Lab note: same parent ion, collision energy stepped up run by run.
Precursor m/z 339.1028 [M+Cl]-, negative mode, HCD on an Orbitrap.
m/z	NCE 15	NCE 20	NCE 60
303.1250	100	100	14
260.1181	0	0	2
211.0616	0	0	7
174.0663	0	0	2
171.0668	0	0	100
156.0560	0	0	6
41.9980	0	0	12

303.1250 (C18H15N4O-) rules the low-energy spectrum, and 171.0668 (C9H7N4-) rules the high-energy one.
1. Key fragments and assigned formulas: 303.1250 C18H15N4O-; 171.0668 C9H7N4-; 41.9980 CNO-
2. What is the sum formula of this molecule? C18H16N4O
3. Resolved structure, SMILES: c1(NC(=O)CCc2ccccc2)cnc(-c2cccnc2)nc1
4. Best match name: 3-PHENYL-N-[2-(PYRIDIN-3-YL)PYRIMIDIN-5-YL]PROPANAMIDE
